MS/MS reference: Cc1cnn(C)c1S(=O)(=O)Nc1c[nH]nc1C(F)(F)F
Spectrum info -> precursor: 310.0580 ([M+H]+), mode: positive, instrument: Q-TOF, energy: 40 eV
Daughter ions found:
(161.039 100)  (97.077 93)  (151.037 17)  (95.061 11)  (96.069 9)  (81.045 6)  (144.036 4)  (112.064 4)  (150.028 4)  (111.056 2)
Collision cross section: 155.9
